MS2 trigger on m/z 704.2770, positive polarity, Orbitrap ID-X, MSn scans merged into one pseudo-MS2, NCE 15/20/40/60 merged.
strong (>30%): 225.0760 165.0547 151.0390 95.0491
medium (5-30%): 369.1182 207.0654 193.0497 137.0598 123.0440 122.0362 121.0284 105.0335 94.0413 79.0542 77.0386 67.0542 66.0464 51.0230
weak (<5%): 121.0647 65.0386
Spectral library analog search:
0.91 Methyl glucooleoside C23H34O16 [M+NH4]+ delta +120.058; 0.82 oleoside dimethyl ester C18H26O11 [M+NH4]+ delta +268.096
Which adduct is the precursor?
[M+NH4]+
What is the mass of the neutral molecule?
686.2422
From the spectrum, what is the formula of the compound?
C31H42O17
Predicted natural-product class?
Terpenoids; Monoterpenoids; Secoiridoid monoterpenoids
Give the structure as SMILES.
CC=C1C(OC2OC(CO)C(O)C(O)C2O)OC=C(C(=O)OC)C1CC(=O)OCC1OC(OCCc2ccc(O)cc2)C(O)C(O)C1O
Identify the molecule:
Nuezhenide
Most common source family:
Oleaceae
